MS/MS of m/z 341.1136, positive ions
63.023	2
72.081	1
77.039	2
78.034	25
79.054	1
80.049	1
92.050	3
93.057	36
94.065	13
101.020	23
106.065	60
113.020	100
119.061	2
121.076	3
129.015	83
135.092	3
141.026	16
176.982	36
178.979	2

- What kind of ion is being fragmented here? [M+H]+
- Possible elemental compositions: C17H22FO2PS (+0.3 ppm), C16H18F2N2O2S (+1.8 ppm), C10H20N4O7S (+3.1 ppm), C7H17F4N6O3P (+8.0 ppm); 87 CHNOPSFCl formulas within 10 ppm
- Give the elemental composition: C16H18F2N2O2S
- What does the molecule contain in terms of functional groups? sulfonamide, benzene ring, pyridine, aryl fluoride
- What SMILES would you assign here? C(C)CN(CCc1ccccn1)S(=O)(=O)c1ccc(F)cc1F
- Instrument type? Bruker timsTOF Pro 2
- Collision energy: 60 eV
- CCS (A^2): 169.9
